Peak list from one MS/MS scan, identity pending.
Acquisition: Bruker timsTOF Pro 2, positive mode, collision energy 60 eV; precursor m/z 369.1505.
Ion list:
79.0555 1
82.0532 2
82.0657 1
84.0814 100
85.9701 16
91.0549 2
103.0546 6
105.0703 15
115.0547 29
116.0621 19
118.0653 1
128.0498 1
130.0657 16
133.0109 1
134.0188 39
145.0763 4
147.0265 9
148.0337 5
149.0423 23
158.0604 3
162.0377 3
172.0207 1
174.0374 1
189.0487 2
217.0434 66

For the [M+H]+ case the neutral comes to 369.1505 - 1.0073 = 368.1432 Da.
Filtering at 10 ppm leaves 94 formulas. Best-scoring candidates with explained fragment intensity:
C15H21FN6O2S +0.4 ppm, 70%
C16H25N4O2PS -1.0 ppm, 71%
C18H20N6OS +3.5 ppm, 70%
Candidate C18H20N6OS preferred (+3.5 ppm, RDBE 12); candidates such as C16H25N4O2PS achieve the same coverage only with more heteroatom kinds.
My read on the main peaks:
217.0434 C11H9N2OS+, loss of C7H12N4
84.0814 C5H10N+, loss of C13H11N5OS; tetrahydropyridinium (piperidine type)
Substructures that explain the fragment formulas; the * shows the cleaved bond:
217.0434 *C(=O)Nc1ncc(-c2ccccc2C)s1
84.0814 *C1CCCN(*)C1
Solution: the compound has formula C18H20N6OS and SMILES Cc1ccccc1-c1cnc(NC(=O)N2CCCC(n3ccnn3)C2)s1.
